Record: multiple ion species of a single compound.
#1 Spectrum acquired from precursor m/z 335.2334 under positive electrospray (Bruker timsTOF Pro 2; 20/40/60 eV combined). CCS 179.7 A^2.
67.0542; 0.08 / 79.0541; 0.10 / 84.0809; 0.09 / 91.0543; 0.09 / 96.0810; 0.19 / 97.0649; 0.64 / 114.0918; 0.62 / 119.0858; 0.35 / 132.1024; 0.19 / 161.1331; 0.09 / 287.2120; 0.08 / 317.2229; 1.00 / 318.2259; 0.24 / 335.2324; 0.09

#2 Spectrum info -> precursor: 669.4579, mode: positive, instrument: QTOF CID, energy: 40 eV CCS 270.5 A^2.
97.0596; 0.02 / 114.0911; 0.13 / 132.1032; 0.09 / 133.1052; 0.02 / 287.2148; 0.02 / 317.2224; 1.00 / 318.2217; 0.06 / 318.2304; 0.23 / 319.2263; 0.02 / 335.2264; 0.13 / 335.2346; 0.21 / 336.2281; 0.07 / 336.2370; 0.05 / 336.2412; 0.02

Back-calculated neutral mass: 334.2261 from 335.2334 as [M+H]+, 334.2253 from 669.4579 as [2M+H]+.
Question: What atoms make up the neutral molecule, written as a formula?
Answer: C19H30N2O3
Question: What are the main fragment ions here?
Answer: from the [M+H]+ precursor, 317.2229 C19H29N2O2+; 132.1024 C6H14NO2+; 119.0858 C9H11+; 114.0918 C6H12NO+; 97.0649 C6H9O+
Question: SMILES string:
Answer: CCc1ccc(C(C)(C)CNC(=O)NCC2(O)CCOCC2)cc1
